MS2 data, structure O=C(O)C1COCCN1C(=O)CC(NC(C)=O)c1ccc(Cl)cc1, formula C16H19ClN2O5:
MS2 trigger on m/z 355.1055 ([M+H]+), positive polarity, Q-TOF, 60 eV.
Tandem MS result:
# medium, 5-30%
102.0468 [C8H6+] / 165.0102 [C9H6ClO+] / 101.0384 [C8H5+] / 113.0155 [C6H6Cl+]
# tall, >30%
140.0268 [C7H7ClN+] / 137.0153 [C8H6Cl+]
Ion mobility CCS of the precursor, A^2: 183.6
